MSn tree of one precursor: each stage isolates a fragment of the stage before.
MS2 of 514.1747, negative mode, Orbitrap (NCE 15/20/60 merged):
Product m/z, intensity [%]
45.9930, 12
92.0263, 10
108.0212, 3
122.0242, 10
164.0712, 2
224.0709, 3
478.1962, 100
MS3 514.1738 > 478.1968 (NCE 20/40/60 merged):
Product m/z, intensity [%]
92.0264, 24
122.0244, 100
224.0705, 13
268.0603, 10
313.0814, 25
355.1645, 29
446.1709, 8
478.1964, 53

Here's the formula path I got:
C26H29ClN3O6- -(ClH)-> C26H28N3O6-
Name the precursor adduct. [M+Cl]-. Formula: C26H29N3O6. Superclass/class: Hydropyridines. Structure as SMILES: COC(=O)C1=C(C)NC(C)=C(C(=O)OCCN(C)Cc2ccccc2)C1c1cccc([N+](=O)[O-])c1. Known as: Nicardipine.
